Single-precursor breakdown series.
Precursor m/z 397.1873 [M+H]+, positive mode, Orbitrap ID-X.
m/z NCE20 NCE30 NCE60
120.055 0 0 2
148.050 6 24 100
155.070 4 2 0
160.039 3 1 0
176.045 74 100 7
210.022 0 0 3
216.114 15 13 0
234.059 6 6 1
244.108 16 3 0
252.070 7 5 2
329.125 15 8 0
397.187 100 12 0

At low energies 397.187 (C21H25N4O4+) dominates the spectrum; 148.050 (C7H6N3O+) does so at high energies.
FRAGMENTS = 329.125 C16H17N4O4+, 244.108 C13H14N3O2+, 216.114 C12H14N3O+, 176.045 C8H6N3O2+, 148.050 C7H6N3O+
FORMULA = C21H24N4O4
SMILES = COc1ccc(OC)cc1NC(=O)Cn1c(=O)n(C2CCCC2)c2ncccc21
NAME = 2-{3-CYCLOPENTYL-2-OXO-1H,2H,3H-IMIDAZO[4,5-B]PYRIDIN-1-YL}-N-(2,5-DIMETHOXYPHENYL)ACETAMIDE
